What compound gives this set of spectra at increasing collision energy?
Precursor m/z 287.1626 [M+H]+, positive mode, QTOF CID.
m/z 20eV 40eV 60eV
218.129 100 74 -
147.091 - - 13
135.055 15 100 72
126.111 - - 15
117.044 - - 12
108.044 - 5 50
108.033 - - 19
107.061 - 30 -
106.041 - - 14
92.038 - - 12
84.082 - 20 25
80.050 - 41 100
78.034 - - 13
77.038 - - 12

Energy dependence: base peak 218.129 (C12H16N3O+) at low CE -> 80.050 (C5H6N+) at high CE.
Fragments	218.129 C12H16N3O+, 135.055 C7H7N2O+, 117.044 C7H5N2+, 108.044 C6H6NO+, 107.061 C6H7N2+, 106.041 C5H4N3+, 84.082 C5H10N+, 80.050 C5H6N+
Formula	C14H18N6O
Smiles	O=C(c1c[nH]nc1C1CC1)N1CCCC1Cn1ccnn1
